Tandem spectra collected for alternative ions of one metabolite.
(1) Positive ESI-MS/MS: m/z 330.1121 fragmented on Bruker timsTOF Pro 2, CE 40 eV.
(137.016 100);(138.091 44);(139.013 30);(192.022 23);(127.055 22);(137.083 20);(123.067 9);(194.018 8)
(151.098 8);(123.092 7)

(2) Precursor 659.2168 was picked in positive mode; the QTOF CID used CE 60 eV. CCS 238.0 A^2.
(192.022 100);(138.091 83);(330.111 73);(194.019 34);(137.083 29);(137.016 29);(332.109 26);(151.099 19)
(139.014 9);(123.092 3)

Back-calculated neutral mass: 329.1048 from 330.1121 as [M+H]+, 329.1048 from 659.2168 as [2M+H]+.
{"formula": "C16H16ClN5O", "fragments": "from the [2M+H]+ precursor, 330.111 C16H17ClN5O+, 192.022 C10H7ClNO+, 151.099 C7H11N4+, 137.083 C6H9N4+", "smiles": "c1(Cl)ccc(-c2cnc(CN3CCn4c(C)nnc4C3)o2)cc1"}
